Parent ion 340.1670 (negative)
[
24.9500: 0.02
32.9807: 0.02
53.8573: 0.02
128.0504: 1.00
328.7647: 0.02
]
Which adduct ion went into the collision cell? [M-H]-
Calc. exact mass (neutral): 341.1739
Formula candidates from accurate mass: C19H23N3O3 (+1.0 ppm), C14H26F3N3OS (-1.7 ppm), C19H23F4N (-7.0 ppm); 42 CHNOPSFCl formulas within 10 ppm
State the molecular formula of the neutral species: C19H23N3O3
Major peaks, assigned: 128.0504 C9H6N-
What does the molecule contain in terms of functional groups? amide; lactam; methoxy; benzene ring; pyridine
Any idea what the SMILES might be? COc1cnc2ccccc2c1C(=O)NC1CC(=O)N(C(C)(C)C)C1
Instrument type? Bruker timsTOF Pro 2
CE: 40 eV
Collision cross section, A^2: 193.3
